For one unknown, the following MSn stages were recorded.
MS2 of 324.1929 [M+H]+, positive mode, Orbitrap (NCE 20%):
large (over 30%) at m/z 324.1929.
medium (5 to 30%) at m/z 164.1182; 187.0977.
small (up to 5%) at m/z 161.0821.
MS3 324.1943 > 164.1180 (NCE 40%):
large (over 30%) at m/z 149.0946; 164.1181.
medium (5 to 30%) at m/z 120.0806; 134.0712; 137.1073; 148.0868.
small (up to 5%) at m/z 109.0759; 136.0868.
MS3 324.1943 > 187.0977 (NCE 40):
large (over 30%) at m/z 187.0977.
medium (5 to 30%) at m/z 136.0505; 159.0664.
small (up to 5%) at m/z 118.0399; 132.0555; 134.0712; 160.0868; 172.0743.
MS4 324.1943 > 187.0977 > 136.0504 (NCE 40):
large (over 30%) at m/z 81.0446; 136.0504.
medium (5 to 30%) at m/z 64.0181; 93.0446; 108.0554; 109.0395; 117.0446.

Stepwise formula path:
C17H22N7+ -(C8H8N4)-> C9H14N3+
C17H22N7+ -(C7H11N3)-> C10H11N4+
State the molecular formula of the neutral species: C17H21N7. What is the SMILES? CCc1c(C)ncnc1N1CCN(c2nccn3nccc23)CC1.
